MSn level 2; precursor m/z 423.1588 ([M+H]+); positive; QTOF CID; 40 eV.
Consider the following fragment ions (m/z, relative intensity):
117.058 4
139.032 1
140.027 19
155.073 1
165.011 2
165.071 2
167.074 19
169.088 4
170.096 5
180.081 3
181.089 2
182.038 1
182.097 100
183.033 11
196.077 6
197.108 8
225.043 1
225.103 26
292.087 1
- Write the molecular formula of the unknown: C23H23ClN4O2
- Can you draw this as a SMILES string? NC(=O)NC(CC(=O)N1CC=C(c2c[nH]c3ccccc23)CC1)c1ccccc1Cl
